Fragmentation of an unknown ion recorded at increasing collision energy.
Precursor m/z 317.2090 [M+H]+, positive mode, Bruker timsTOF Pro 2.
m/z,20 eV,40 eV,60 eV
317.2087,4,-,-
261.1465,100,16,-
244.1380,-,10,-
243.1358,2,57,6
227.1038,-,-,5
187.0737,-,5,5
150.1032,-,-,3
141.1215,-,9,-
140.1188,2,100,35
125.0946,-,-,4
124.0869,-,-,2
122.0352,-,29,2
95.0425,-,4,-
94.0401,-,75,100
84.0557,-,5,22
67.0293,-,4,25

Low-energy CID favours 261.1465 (C12H17N6O+), whereas high-energy CID favours 94.0401 (C4H4N3+).
fragments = 261.1465 C12H17N6O+; 243.1358 C12H15N6+; 140.1188 C7H14N3+; 122.0352 C5H4N3O+; 94.0401 C4H4N3+
formula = C16H24N6O
smiles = CC(C)(C)c1cc(NC(=O)c2nccnc2N)n(C(C)(C)C)n1
